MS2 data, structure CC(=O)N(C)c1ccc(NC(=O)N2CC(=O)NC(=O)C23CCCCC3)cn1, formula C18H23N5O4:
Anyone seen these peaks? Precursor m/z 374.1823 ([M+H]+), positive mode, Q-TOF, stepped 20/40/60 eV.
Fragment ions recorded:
81.071 (4), 110.097 (15), 135.044 (7), 150.067 (38), 155.119 (4), 192.077 (2), 232.145 (3), 233.104 (5), 245.104 (2), 287.151 (18), 329.161 (10), 332.172 (25), 374.183 (100)
